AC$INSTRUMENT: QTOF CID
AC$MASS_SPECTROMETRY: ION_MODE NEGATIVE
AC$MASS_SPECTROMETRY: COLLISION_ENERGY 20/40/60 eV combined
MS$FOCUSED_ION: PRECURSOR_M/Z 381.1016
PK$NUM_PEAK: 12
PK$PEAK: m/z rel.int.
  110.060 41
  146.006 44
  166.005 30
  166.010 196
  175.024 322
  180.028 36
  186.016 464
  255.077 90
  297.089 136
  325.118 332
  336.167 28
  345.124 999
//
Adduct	[M+Cl]-
Neutral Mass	346.1304
Candidate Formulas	C11H27N2O6PS (-1.6 ppm), C11H24FN2O7P (+4.9 ppm), C16H18F4N2O2 (+5.1 ppm); 79 CHNOPSFCl formulas within 10 ppm
Formula	C16H18F4N2O2
Rdbe	7
Smiles	CC(C)C(=O)N1CCCC1C(=O)Nc1cc(C(F)(F)F)ccc1F
Name	N-[2-fluoro-5-(trifluoromethyl)phenyl]-1-(2-methylpropanoyl)pyrrolidine-2-carboxamide
